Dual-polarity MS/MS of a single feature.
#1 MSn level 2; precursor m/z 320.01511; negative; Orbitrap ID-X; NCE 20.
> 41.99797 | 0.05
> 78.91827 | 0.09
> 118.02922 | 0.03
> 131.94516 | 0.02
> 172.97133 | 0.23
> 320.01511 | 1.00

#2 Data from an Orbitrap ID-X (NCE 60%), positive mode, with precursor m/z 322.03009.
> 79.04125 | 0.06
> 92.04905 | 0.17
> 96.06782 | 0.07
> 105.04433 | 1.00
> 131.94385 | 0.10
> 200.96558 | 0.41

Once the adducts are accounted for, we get 321.0224 from 320.01511 as [M-H]-; 321.0228 from 322.03009 as [M+H]+.
What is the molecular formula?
C12H12BrN5O
Label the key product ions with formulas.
from the [M-H]- precursor, 172.97133 C5H6BrN2-, 78.91827 Br-, 41.99797 CNO-
What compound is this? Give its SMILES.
Cc1nn(C)c(C(=O)NN=Cc2cccnc2)c1Br
